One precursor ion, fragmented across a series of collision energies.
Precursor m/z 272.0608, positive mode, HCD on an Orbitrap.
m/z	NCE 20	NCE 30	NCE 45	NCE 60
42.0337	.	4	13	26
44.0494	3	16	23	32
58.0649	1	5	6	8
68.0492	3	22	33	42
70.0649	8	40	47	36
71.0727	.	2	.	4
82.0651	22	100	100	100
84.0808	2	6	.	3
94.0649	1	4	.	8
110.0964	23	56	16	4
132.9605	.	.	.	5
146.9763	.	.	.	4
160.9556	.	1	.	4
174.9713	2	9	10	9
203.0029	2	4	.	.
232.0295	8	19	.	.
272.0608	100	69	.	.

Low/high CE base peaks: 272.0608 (C13H16Cl2NO+) / 82.0651 (C5H8N+).
- Identify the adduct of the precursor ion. [M+H]+
- What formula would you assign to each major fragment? 232.0295 C10H12Cl2NO+, 174.9713 C7H5Cl2O+, 110.0964 C7H12N+, 82.0651 C5H8N+, 70.0649 C4H8N+, 68.0492 C4H6N+, 44.0494 C2H6N+, 42.0337 C2H4N+
- Candidate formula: C13H15Cl2NO
- Is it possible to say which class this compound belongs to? Benzenoids > Benzene and substituted derivatives > Halobenzenes
- Compound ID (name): Clorgiline
- Suggested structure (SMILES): C#CCN(C)CCCOc1ccc(Cl)cc1Cl
